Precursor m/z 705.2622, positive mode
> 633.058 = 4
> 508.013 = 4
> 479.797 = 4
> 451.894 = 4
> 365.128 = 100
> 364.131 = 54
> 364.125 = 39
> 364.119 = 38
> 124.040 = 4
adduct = [2M+Na]+
neutral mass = 341.1351
formula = C16H18F3N3O2
instrument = Bruker timsTOF Pro 2
collision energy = 60 eV
ccs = 287.7
